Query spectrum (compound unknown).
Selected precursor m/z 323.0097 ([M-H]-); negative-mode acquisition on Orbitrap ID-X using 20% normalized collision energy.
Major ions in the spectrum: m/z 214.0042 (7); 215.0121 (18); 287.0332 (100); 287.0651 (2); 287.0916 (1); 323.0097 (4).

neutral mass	324.0181
fragments	287.0332 C13H8ClN4O2-; 215.0121 C10H4ClN4-; 214.0042 C10H3ClN4-
formula	C13H10Cl2N4O2
rdbe	10
smiles	CCOC(=O)c1nn(-c2ccc(Cl)cc2Cl)c(N)c1C#N
